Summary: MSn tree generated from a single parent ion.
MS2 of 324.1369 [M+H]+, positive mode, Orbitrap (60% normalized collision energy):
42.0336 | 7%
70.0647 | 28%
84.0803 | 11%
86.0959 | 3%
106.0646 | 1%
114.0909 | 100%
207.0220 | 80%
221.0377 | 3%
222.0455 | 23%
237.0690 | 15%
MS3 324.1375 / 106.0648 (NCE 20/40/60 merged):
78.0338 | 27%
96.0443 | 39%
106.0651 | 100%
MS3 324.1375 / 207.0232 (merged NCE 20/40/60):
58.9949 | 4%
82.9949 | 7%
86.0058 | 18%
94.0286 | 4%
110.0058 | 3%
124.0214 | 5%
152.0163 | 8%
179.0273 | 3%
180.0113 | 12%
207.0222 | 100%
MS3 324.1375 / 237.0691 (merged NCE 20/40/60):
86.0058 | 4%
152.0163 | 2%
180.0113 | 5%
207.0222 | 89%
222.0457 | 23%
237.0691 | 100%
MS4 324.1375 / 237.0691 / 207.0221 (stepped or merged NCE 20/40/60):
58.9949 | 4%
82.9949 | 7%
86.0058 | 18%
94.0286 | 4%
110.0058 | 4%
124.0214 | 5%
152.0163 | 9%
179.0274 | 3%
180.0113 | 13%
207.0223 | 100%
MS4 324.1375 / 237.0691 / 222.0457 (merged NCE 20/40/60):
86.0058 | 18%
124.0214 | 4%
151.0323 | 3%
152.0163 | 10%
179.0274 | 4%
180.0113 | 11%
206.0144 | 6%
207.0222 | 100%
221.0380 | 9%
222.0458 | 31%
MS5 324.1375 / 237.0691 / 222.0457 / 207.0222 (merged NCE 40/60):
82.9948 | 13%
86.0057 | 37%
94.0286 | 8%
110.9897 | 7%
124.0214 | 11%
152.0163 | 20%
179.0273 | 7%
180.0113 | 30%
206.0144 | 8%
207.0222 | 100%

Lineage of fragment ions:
C15H22N3O3S+, minus C6H15NO gives C9H7N2O2S+
C15H22N3O3S+, minus C4H9NO gives C11H13N2O2S+, minus C2H6 gives C9H7N2O2S+
C15H22N3O3S+, minus C4H9NO gives C11H13N2O2S+, minus CH3 gives C10H10N2O2S+, minus CH3 gives C9H7N2O2S+
- What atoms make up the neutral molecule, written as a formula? C15H21N3O3S
- Give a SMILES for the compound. COc1ccc(OC)c2sc(NCCN3CCOCC3)nc12
